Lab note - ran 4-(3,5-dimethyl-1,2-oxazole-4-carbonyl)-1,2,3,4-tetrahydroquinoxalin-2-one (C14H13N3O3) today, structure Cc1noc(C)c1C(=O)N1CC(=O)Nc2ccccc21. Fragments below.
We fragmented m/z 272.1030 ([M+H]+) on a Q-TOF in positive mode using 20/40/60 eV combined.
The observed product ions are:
{82.0293, 0.26} [C4H4NO+] {92.0502, 0.05} [C6H6N+] {119.0611, 0.22} [C7H7N2+] {124.0400, 1.00} [C6H6NO2+] {129.0576, 0.02} {131.0609, 0.03} [C8H7N2+] {132.0683, 0.04} [C8H8N2+] {133.0762, 0.05} [C8H9N2+] {147.0562, 0.08} [C8H7N2O+] {161.0711, 0.04} {185.0722, 0.02} [C11H9N2O+] {189.0669, 0.08} {202.0980, 0.02} [C11H12N3O+] {226.0984, 0.12} [C13H12N3O+] {230.0927, 0.02} [C12H12N3O2+] {244.1091, 0.30} [C13H14N3O2+] {272.1039, 0.34} [C14H14N3O3+]
Ion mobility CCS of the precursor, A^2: 160.4
